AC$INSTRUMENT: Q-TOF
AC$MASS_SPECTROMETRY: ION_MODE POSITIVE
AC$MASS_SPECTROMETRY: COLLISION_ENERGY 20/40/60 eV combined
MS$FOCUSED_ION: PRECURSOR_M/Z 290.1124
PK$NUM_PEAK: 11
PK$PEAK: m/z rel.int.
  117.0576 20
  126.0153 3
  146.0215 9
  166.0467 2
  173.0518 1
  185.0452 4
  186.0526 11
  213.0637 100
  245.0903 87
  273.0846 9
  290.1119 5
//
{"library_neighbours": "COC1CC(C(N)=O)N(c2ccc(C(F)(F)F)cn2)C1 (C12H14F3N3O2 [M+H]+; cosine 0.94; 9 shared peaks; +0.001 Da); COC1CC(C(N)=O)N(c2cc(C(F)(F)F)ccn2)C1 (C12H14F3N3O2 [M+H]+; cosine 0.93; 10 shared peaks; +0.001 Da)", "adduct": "[M+H-NH3]+", "formula": "C14H18N4O4", "smiles": "CCC(=O)NC(C)C(=O)Nc1cccc(C(=O)NC(N)=O)c1"}
